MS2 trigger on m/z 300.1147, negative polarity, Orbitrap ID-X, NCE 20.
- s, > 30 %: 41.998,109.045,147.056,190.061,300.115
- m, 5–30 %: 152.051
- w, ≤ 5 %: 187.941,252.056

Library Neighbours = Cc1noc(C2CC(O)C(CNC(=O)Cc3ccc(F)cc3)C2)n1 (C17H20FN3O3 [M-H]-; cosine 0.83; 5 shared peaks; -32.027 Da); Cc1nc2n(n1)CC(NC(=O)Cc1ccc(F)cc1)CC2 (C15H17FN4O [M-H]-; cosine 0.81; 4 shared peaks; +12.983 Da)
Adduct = [M-H]-
Formula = C16H16FN3O2
Diagnostic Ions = 41.998 = cyanate
Smiles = O=C(Cc1cccc(F)c1)NC1CCc2n[nH]c(=O)cc2C1
